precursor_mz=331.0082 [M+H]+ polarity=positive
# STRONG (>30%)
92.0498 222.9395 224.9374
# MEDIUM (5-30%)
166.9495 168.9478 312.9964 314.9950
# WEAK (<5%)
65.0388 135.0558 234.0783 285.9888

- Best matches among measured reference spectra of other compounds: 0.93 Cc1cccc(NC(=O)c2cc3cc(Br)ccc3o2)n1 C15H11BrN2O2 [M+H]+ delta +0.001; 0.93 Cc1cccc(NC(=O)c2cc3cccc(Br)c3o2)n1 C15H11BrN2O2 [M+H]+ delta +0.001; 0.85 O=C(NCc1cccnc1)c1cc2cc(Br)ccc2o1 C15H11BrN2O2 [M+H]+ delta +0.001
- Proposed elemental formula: C15H11BrN2O2
- What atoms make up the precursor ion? C15H12BrN2O2+
- Predicted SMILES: c12cc(Br)ccc1oc(C(=O)NCc1ccccn1)c2
- MS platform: Bruker timsTOF Pro 2
- Collision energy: 40 eV
- Collision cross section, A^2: 170.1
